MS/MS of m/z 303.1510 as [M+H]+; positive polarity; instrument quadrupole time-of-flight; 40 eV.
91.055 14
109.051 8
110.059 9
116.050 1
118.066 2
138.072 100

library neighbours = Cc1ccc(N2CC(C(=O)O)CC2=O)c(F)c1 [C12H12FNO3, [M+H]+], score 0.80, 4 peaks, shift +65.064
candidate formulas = C9H21ClF2N6O (+1.3 ppm), C17H19FN2O2 (+2.2 ppm), C7H17F3N8O2 (+3.5 ppm), C12H19F5N2O (+6.5 ppm), C10H16F2N8O (+7.3 ppm); 30 CHNOPSFCl formulas within 10 ppm
formula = C17H19FN2O2
fragments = 138.072 C8H9FN+, 110.059 C6H8NO+, 109.051 C6H7NO+, 91.055 C7H7+
name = N-(2-ethoxyphenyl)-2-[(2-fluoro-4-methylphenyl)amino]acetamide
smiles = CCOc1ccccc1NC(=O)CNc1ccc(C)cc1F
